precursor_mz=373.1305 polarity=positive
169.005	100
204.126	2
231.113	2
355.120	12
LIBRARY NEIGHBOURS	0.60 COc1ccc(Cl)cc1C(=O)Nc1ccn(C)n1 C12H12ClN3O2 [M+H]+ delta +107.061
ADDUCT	[M+H]+
NEUTRAL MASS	372.1241
CANDIDATE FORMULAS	C20H21ClN2O3 (-2.3 ppm), C10H22Cl2F4N6 (+3.5 ppm), C12H21N8O2PS (-3.6 ppm), C9H16F4N10S (+4.3 ppm); 61 CHNOPSFCl formulas within 5 ppm
FORMULA	C20H21ClN2O3
FRAGMENTS	355.120 C20H20ClN2O2+; 169.005 C8H6ClO2+
NAME	5-chloro-2-methoxy-N-[4-methyl-3-(2-oxopiperidin-1-yl)phenyl]benzamide
SMILES	COc1ccc(Cl)cc1C(=O)Nc1ccc(C)c(N2CCCCC2=O)c1
INSTRUMENT	Orbitrap ID-X
COLLISION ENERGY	NCE 45%
